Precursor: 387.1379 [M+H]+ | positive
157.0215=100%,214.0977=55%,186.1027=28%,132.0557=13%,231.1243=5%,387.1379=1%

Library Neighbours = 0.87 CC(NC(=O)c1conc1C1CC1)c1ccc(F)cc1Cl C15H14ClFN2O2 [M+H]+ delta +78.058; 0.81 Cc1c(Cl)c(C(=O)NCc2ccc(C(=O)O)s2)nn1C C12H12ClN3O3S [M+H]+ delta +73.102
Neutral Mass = 386.1310
Candidate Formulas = C19H20FN4O2P (-0.4 ppm), C20H20ClFN4O (-0.9 ppm), C8H23ClF3N8O2P (-4.1 ppm); 69 CHNOPSFCl formulas within 5 ppm
Formula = C20H20ClFN4O
Fragments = 214.0977 C12H12N3O+, 186.1027 C11H12N3+, 157.0215 C8H7ClF+
Smiles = CC(NC(=O)C1CCN(c2ccc(C#N)cn2)CC1)c1ccc(Cl)c(F)c1
Instrument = Orbitrap ID-X
Collision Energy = NCE 30%
